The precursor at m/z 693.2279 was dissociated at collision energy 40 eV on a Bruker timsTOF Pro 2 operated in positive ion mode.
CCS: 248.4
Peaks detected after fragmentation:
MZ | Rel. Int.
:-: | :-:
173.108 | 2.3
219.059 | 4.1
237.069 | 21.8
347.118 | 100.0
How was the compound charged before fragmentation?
[2M+H]+
Neutral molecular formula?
C16H18N4O3S
MS2 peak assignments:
347.118 C16H19N4O3S+; 237.069 C11H13N2O2S+; 219.059 C11H11N2OS+
Output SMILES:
c1(S(=O)(=O)Cc2noc(CC)n2)nccn1-c1cccc(C)c1C
